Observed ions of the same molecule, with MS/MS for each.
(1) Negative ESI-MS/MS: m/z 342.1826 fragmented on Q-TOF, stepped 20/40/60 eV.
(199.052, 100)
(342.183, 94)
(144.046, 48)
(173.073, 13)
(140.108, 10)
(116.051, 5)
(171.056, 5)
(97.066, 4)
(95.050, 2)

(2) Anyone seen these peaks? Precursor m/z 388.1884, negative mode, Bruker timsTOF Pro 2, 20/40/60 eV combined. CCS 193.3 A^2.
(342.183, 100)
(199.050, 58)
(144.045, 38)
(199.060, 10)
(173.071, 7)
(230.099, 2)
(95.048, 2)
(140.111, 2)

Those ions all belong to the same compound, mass 343.1899 from 342.1826 as [M-H]-, 343.1902 from 388.1884 as [M+HCOO]-.
{"formula": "C19H25N3O3", "fragments": "from the [M+HCOO]- precursor, 342.183 C19H24N3O3-, 199.050 C11H7N2O2-, 173.071 C10H9N2O-, 144.045 C9H6NO-", "smiles": "CN(CC1CCCCC1O)C(=O)NCc1cc(=O)[nH]c2ccccc12"}
